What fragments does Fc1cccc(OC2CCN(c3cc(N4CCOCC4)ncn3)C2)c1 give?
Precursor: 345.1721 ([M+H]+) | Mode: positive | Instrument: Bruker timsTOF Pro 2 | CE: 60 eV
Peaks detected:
93.0454 [0.03]
137.0714 [0.14]
149.0825 [0.10] <C7H9N4+>
189.1139 [0.03] <C10H13N4+>
193.1086 [1.00] <C9H13N4O+>
218.1165 [0.02]
233.1401 [0.13] <C12H17N4O+>
CCS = 187.6
